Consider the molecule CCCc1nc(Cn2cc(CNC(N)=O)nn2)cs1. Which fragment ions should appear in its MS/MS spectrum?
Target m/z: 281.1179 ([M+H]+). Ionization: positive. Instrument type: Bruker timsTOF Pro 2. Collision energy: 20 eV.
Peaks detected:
Mz 97.0404 Int 5
Mz 140.0534 Int 100 = C7H10NS+
Mz 157.0801 Int 3
Mz 193.0799 Int 27
Mz 210.1068 Int 5
Mz 221.0860 Int 2 = C10H13N4S+
Mz 238.1124 Int 18 = C10H16N5S+
Mz 264.0919 Int 2 = C11H14N5OS+
Collision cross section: 167.3
